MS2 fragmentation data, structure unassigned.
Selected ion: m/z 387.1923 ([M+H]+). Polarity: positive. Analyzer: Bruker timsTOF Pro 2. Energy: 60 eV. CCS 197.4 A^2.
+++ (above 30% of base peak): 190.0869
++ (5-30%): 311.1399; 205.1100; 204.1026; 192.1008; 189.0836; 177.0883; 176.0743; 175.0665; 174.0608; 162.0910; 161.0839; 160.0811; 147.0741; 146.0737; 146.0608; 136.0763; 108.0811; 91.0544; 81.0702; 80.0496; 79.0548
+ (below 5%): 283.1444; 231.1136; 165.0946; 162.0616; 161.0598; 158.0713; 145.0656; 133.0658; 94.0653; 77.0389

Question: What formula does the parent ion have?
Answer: C21H27N2O5+
Question: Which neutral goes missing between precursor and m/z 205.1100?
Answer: C9H12NO3
Question: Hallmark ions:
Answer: 91.0544 = benzyl/tropylium
Question: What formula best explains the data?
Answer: C21H26N2O5
Question: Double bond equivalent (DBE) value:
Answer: 10
Question: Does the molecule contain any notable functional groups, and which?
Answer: carboxylic acid, methoxy, tertiary amine, benzene ring
Question: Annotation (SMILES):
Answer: COc1cc2c(cc1OC)C(CC(=O)O)N(Cc1noc3c1CCCC3)CC2
